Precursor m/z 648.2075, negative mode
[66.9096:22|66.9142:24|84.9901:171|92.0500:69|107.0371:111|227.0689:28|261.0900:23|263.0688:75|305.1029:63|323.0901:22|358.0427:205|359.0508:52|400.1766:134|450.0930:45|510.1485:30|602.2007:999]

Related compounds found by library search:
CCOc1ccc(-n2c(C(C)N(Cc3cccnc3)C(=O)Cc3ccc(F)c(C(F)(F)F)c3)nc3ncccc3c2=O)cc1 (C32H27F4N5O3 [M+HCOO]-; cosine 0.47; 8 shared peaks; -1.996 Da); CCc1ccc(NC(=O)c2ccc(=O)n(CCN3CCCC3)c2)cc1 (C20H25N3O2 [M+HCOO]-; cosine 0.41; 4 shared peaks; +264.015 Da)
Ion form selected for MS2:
[M+HCOO]-
From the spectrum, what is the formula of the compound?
C32H28F3N5O4
Main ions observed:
602.2007 C32H27F3N5O4-; 92.0500 C6H6N-; 84.9901 CF3O-
SMILES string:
CCOc1ccc(-n2c(C(C)N(Cc3cccnc3)C(=O)Cc3ccc(OC(F)(F)F)cc3)nc3ncccc3c2=O)cc1
Instrument:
Orbitrap ID-X
CE:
NCE 15/20/60 merged
